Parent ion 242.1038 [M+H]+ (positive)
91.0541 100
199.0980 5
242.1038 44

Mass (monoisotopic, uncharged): 241.0964
Candidate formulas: C12H11N5O (+0.7 ppm), C8H16FNO6 (+1.5 ppm), C9H12FN5O2 (-4.1 ppm); 5 CHNOPSFCl formulas within 5 ppm
Which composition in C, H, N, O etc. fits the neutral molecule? C12H11N5O
Fragment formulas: 199.0980 C11H11N4+; 91.0541 C7H7+
Precursor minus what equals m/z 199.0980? CHNO
Which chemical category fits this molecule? Purines and purine derivatives
Annotated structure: Nc1nc(OCc2ccccc2)c2[nH]cnc2n1
Title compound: o6-benzylguanine
Which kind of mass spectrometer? Orbitrap ID-X
Which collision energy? NCE 20
